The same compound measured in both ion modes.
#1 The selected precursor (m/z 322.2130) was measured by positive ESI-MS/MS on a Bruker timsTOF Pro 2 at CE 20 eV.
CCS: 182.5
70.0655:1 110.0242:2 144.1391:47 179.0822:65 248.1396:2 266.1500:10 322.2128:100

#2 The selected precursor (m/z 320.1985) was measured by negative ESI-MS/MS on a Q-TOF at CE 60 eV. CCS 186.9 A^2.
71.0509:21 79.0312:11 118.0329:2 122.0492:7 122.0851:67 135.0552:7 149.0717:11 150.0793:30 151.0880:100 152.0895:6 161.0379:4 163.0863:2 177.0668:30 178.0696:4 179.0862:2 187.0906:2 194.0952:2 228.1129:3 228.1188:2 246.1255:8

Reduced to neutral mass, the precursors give 321.2057 from 322.2130 as [M+H]+, 321.2058 from 320.1985 as [M-H]-.
formula	C17H27N3O3
fragments	from the [M-H]- precursor, 177.0668 C9H9N2O2-, 151.0880 C8H11N2O-, 150.0793 C8H10N2O-, 122.0851 C7H10N2-, 71.0509 C4H7O-
smiles	Cc1nc(C(C)C)[nH]c(=O)c1C(=O)N1CCC(OCC(C)C)C1
